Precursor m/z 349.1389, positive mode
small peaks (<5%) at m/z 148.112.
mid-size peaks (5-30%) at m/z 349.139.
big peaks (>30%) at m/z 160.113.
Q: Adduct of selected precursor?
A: [M+H]+
Q: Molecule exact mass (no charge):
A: 348.1308
Q: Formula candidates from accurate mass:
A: C18H21FN2O2S (+2.4 ppm), C10H17FN8O5 (+3.0 ppm), C15H25ClF4S (+4.2 ppm); 83 CHNOPSFCl formulas within 10 ppm
Q: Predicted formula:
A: C18H21FN2O2S
Q: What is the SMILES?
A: O=S(=O)(Cc1cccc(F)c1)NCc1ccccc1N1CCCC1
Q: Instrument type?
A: Bruker timsTOF Pro 2
Q: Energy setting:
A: 20 eV
Q: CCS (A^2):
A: 176.8
